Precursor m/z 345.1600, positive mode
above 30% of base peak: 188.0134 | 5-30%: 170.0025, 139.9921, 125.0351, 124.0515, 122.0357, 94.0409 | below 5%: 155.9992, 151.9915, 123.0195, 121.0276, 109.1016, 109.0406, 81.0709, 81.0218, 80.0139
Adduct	[M+H]+
Neutral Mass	344.1518
Candidate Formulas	C9H19F3N8O3 (-1.4 ppm), C12H18F2N8O2 (+1.9 ppm), C14H24N4O4S (+2.6 ppm), C11H23ClF2N6O2 (-3.4 ppm); 63 CHNOPSFCl formulas within 10 ppm
Formula	C14H24N4O4S
Groups	amide, methoxy, sulfonamide, pyrazole
Smiles	COCC1(CNC(=O)c2cnn(C)c2S(N)(=O)=O)CCCCC1
Instrument	Bruker timsTOF Pro 2
Collision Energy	60 eV
Ccs	179.2
